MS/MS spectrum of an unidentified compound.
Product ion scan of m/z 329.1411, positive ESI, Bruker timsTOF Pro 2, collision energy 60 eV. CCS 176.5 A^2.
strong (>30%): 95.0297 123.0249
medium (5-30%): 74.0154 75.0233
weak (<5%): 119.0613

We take [M+H]+, so the intact neutral weighs 329.1411 - 1.0073 = 328.1338 Da.
Formula: C17H17FN4O2, +0.8 ppm, RDBE 11 (one of 50 candidates at 10 ppm).
Working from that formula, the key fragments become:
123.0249 C7H4FO+, loss of C10H14N4O
95.0297 C6H4F+, loss of C11H14N4O2
75.0233 C6H3+, loss of C11H15FN4O2
Assign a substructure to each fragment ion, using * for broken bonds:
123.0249 *C(=O)c1cccc(F)c1
95.0297 *c1cccc(F)c1
75.0233 *c1cccc(*)c1
Output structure NC(=O)c1ccc(N2CCN(C(=O)c3cccc(F)c3)CC2)nc1, formula C17H17FN4O2.
